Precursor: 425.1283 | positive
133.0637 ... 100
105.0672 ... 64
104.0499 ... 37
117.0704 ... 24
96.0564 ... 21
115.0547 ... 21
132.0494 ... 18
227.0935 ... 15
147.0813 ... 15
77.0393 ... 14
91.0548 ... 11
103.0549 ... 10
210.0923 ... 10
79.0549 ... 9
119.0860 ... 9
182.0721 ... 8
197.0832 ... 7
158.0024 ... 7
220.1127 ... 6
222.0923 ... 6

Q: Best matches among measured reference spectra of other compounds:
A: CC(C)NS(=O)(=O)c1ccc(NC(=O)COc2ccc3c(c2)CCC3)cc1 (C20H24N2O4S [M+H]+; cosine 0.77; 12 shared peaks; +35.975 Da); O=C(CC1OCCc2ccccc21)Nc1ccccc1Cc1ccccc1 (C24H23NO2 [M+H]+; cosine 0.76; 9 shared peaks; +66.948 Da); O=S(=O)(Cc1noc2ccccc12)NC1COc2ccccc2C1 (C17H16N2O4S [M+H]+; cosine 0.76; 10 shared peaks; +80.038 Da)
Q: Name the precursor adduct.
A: [M+H]+
Q: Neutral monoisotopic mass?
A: 424.1205
Q: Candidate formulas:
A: C13H22ClFN8O3S (+0.5 ppm), C21H20N4O4S (+1.2 ppm), C14H24ClF3N2O7 (-3.3 ppm); 243 CHNOPSFCl formulas within 10 ppm
Q: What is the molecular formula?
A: C21H20N4O4S
Q: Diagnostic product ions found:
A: 91.0548 = benzyl/tropylium, 77.0393 = phenyl
Q: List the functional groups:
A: amide, sulfonamide, benzene ring, pyrimidine
Q: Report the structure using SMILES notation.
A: O=C(COc1ccc2c(c1)CCC2)Nc1ccc(S(=O)(=O)Nc2ncccn2)cc1
Q: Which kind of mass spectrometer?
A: Bruker timsTOF Pro 2
Q: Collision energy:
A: 60 eV
Q: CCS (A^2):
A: 214.4
